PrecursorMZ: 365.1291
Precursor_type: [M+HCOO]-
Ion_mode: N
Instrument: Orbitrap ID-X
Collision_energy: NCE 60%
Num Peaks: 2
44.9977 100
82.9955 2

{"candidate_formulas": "C15H20N4O2S (+0.6 ppm), C14H22ClFN2O3 (+1.9 ppm), C10H15F3N8O (-3.7 ppm); 24 CHNOPSFCl formulas within 5 ppm", "formula": "C15H20N4O2S", "groups": "urea, thiophene, pyrazole", "smiles": "O=C(NCc1cccs1)Nc1cnn(CC2CCCCO2)c1"}
